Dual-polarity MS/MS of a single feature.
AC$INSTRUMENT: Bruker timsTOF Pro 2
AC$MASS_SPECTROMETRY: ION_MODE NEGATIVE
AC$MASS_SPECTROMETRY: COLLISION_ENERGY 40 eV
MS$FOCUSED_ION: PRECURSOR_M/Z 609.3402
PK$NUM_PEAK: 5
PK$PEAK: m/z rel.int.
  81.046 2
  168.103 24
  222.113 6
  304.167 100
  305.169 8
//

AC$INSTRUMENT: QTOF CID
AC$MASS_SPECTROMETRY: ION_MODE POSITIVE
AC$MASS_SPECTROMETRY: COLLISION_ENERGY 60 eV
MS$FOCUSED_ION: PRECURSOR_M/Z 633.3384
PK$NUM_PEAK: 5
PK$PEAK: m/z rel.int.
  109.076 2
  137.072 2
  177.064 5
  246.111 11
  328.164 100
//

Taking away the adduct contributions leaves 305.1737 from 609.3402 as [2M-H]-; 305.1746 from 633.3384 as [2M+Na]+.
Formula: C16H23N3O3
Fragments: from the [2M+Na]+ precursor, 328.164 C16H23N3NaO3+; 246.111 C12H17NNaO3+
Smiles: Cc1cnn(CCC(=O)N2CCC(C(=O)O)C3CCCC32)c1
